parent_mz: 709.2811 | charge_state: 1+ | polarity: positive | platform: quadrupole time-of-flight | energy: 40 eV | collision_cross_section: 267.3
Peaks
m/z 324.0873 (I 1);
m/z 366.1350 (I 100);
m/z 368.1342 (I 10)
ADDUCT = [2M+Na]+
FORMULA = C16H25NO5S
FRAGMENTS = 366.1350 C16H25NNaO5S+
